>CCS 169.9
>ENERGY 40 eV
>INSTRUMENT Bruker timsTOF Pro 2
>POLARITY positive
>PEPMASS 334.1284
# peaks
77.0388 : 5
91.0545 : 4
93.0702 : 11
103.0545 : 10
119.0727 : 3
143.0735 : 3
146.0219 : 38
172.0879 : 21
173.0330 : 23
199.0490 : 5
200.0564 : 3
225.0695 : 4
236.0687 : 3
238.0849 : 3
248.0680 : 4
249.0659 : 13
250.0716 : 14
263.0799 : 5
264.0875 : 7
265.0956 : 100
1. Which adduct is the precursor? [M+H]+
2. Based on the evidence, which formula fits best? C16H14F3N5
3. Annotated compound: N-({3-[(1H-1,2,4-triazol-1-yl)methyl]phenyl}methyl)-4-(trifluoromethyl)pyridin-2-amine
4. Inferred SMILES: FC(F)(F)c1ccnc(NCc2cccc(Cn3cncn3)c2)c1
